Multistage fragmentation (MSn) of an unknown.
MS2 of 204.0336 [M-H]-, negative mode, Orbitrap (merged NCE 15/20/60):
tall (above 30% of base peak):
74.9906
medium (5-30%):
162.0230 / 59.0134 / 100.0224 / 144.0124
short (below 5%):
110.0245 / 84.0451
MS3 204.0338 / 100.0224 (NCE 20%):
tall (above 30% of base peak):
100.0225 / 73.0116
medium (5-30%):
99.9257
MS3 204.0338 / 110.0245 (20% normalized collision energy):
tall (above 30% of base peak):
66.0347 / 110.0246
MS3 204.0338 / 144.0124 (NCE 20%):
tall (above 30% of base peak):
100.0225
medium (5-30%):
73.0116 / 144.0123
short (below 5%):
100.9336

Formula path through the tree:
C7H10NO4S-, minus C3H4O4 gives C4H6NS-
C7H10NO4S-, minus C2H6O2S gives C5H4NO2-
C7H10NO4S-, minus C2H4O2 gives C5H6NO2S-
Question: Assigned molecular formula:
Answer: C7H11NO4S
Question: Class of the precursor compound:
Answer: Organic acids and derivatives > Carboxylic acids and derivatives > Amino acids, peptides, and analogues
Question: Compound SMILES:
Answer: CC(=O)NC(CSC(C)=O)C(=O)O
Question: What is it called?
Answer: Dacisteine
